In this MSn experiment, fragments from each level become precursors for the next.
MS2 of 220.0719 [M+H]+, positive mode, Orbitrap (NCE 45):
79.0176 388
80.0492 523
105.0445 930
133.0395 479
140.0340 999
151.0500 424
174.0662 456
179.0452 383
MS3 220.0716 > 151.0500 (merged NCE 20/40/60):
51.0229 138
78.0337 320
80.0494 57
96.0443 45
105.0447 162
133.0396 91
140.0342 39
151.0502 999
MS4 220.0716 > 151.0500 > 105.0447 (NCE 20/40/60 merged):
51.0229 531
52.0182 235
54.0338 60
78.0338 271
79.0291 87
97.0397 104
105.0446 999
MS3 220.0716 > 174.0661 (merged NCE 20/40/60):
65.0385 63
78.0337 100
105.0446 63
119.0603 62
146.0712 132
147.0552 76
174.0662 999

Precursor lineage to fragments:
C10H10N3O3+ -(CH2O2)-> C9H8N3O+
Formula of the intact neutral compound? C10H9N3O3
Putative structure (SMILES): Cn1cc(-n2cc(C(=O)O)ccc2=O)cn1
